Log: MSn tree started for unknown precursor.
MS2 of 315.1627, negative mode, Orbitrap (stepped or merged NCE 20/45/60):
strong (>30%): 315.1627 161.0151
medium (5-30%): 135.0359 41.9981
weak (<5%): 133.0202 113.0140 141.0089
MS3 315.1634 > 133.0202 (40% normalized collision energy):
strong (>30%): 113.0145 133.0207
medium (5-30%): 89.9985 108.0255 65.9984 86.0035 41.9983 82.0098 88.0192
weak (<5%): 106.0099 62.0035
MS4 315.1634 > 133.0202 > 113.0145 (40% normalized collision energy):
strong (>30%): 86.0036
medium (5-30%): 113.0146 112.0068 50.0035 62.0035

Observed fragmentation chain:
C17H20FN4O- -(C10H18N2O)-> C7H2FN2- -(FH)-> C7HN2-
ADDUCT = [M-H]-
FORMULA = C17H21FN4O
SMILES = C(=O)(Nc1ccc(F)c(C#N)c1)N1CCC(CN2CCCC2)C1
